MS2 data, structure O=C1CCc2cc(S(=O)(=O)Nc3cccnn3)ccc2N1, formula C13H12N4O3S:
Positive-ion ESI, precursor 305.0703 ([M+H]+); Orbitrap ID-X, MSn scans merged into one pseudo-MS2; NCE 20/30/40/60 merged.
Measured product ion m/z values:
305.0704	71	C13H13N4O3S+
210.0220	100	C9H8NO3S+
174.0661	40
164.0705	30
162.0548	74
146.0599	51	C9H8NO+
134.0599	72	C8H8NO+
118.0650	82	C8H8N+
117.0572	32	C8H7N+
106.0650	26	C7H8N+
91.0541	50	C7H7+
79.0541	39
